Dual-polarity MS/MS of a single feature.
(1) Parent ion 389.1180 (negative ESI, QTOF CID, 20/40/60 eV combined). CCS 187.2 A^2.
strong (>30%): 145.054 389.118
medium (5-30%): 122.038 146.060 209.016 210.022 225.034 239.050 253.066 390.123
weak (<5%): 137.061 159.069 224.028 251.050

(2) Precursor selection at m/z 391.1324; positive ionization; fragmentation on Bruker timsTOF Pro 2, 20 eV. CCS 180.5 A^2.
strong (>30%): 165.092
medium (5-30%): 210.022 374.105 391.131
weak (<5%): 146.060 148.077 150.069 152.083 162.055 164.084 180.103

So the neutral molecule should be 390.1253 from 389.1180 as [M-H]-, 390.1251 from 391.1324 as [M+H]+.
Determine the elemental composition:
C19H22N2O5S
Assign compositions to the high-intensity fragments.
from the [M+H]+ precursor, 374.105 C19H20NO5S+, 210.022 C9H8NO3S+, 165.092 C10H13O2+, 164.084 C10H12O2+, 152.083 C9H12O2+
Propose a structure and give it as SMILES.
C1C(=O)N(C)c2ccc(S(=O)(=O)NCCc3ccc(OC)c(OC)c3)cc21
